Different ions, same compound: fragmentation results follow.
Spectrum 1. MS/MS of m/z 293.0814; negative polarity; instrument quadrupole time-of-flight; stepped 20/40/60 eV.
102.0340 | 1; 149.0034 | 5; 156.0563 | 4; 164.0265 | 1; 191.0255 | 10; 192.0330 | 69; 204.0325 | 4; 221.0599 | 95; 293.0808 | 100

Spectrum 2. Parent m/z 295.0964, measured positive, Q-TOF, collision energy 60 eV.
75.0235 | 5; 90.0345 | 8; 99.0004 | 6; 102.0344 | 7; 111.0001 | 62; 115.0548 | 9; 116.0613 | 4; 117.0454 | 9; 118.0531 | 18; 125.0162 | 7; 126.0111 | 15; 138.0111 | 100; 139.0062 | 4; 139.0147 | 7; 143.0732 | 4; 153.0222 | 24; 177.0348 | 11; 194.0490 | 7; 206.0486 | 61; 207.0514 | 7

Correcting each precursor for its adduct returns 294.0887 from 293.0814 as [M-H]-, 294.0891 from 295.0964 as [M+H]+.
- Predicted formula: C13H15ClN4O2
- Assign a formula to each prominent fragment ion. from the [M+H]+ precursor, 206.0486 C10H9ClN3+; 194.0490 C9H9ClN3+; 125.0162 C7H6Cl+; 111.0001 C6H4Cl+; 75.0235 C6H3+
- Propose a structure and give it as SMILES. COCC(=O)NCCc1nc(-c2ccc(Cl)cc2)n[nH]1
